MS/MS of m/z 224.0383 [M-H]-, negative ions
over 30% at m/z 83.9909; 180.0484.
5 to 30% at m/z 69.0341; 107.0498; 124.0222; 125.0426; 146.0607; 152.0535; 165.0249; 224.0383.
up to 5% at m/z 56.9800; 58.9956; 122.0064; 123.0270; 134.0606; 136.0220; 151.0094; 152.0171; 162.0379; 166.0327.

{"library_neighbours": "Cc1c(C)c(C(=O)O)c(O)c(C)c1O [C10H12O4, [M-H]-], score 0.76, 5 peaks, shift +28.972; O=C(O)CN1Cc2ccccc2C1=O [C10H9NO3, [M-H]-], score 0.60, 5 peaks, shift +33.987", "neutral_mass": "225.0460", "formula": "C10H11NO3S", "fragments": "180.0484 C9H10NOS-; 166.0327 C8H8NOS-; 165.0249 C8H7NOS-; 152.0535 C8H10NS-; 136.0220 C7H6NS-; 125.0426 C7H9S-; 124.0222 C6H6NS-; 69.0341 C4H5O-", "groups": "carboxylic acid, lactam, thiophene", "smiles": "O=C(O)CN1C(=O)CCCc2sccc21", "instrument": "Orbitrap ID-X", "collision_energy": "30% (normalized)"}
